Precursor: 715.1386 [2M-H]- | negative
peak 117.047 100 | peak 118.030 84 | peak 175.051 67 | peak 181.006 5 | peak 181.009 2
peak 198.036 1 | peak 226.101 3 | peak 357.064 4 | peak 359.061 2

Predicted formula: C18H15ClN2O4. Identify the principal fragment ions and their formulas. 357.064 C18H14ClN2O4-, 181.006 C9H6ClO2-, 175.051 C9H7N2O2-, 118.030 C7H4NO-. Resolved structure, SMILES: N#Cc1ccc(OCC(=O)NC(CC(=O)O)c2ccccc2Cl)cc1. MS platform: Bruker timsTOF Pro 2. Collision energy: 60 eV. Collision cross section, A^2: 256.6.
